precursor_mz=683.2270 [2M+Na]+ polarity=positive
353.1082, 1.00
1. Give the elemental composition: C15H17F3N2O3
2. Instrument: Bruker timsTOF Pro 2
3. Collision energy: 40 eV
4. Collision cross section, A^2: 237.0
